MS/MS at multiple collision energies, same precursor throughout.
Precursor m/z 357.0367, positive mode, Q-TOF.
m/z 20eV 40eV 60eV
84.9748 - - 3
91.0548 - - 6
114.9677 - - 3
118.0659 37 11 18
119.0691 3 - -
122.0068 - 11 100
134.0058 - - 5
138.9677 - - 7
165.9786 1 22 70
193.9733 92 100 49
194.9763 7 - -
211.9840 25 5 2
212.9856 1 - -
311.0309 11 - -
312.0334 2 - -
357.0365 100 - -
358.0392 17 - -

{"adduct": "[M+H]+", "fragments": "311.0309 C16H11N2OS2+, 193.9733 C8H4NOS2+, 165.9786 C7H4NS2+, 118.0659 C8H8N+", "formula": "C17H12N2O3S2", "smiles": "O=C(O)C1CN(C(=O)c2csc(-c3ccsc3)n2)c2ccccc21"}
